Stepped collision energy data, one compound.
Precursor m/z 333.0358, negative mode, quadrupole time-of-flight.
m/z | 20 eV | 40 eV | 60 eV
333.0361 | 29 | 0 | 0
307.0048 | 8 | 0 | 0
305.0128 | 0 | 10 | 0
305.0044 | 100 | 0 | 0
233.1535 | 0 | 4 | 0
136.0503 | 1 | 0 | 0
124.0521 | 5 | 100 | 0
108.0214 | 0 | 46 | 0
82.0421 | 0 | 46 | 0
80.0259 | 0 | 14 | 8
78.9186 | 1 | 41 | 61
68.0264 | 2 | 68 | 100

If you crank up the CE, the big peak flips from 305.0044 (C12H10BrN4O-) to 68.0264 (C2H2N3-).
Adduct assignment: [M-H]-. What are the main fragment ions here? 305.0044 C12H10BrN4O-, 108.0214 C4H2N3O-, 82.0421 C3H4N3-, 80.0259 C3H2N3-, 78.9186 Br-, 68.0264 C2H2N3-. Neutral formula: C14H15BrN4O. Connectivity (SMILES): O=C(Cn1cncn1)NC1(c2cccc(Br)c2)CCC1.
